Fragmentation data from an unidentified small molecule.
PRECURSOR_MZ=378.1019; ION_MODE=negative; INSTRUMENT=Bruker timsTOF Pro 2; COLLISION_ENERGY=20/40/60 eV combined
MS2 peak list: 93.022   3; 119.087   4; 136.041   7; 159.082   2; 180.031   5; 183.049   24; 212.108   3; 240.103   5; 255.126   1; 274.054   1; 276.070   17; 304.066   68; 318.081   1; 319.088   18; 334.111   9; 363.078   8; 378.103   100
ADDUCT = [M-H]-
PRECURSOR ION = C18H20NO6S-
FRAGMENTS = 334.111 C17H20NO4S-; 319.088 C16H17NO4S-; 304.066 C15H14NO4S-; 276.070 C14H14NO3S-; 183.049 C9H11O2S-
FORMULA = C18H21NO6S
NAME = 3,4-dimethoxy-5-[4-(propan-2-yl)benzenesulfonamido]benzoic acid
SMILES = COc1cc(C(=O)O)cc(NS(=O)(=O)c2ccc(C(C)C)cc2)c1OC
